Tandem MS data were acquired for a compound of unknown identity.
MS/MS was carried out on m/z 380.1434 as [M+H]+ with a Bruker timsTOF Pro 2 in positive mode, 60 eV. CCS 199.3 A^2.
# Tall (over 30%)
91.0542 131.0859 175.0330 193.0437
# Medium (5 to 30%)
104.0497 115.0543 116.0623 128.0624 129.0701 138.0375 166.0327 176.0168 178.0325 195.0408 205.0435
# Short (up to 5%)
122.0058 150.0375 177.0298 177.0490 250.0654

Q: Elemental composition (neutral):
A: C21H21N3O2S
Q: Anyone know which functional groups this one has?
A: amide, benzene ring, thiophene, pyrimidine
Q: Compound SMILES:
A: O=C(COc1ncnc2sc3c(c12)CCC3)NC1CCCc2ccccc21
